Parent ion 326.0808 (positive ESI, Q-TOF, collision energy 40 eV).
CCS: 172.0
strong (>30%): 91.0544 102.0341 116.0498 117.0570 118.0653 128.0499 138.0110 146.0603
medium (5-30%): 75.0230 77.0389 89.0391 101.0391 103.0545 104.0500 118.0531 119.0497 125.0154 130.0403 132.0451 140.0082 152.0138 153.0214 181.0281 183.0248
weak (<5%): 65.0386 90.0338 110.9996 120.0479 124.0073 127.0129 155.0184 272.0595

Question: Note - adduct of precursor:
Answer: [M+H]+
Question: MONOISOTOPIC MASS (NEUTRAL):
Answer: 325.0730
Question: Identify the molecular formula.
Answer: C16H12ClN5O
Question: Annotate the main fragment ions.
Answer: 146.0603 C9H8NO+, 128.0499 C9H6N+, 119.0497 C8H7O+, 118.0653 C8H8N+, 117.0570 C8H7N+, 116.0498 C8H6N+, 102.0341 C7H4N+, 91.0544 C7H7+
Question: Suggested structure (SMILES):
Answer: N#Cc1cccc(OCCn2nnc(-c3ccc(Cl)cc3)n2)c1
